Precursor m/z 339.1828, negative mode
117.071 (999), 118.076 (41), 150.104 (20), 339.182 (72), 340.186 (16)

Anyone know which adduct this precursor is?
[M-H]-
Computed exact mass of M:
340.1899
Empirical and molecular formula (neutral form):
C19H24N4O2
Elemental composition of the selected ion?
C19H23N4O2-
Assign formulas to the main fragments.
117.071 C9H9-
Loss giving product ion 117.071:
C10H14N4O2
Give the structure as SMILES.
O=C(O)C1CN(Cc2nnc3n2CCCCC3)CC1c1ccccc1
Instrument:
Bruker timsTOF Pro 2
Energy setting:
40 eV
CCS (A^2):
187.2
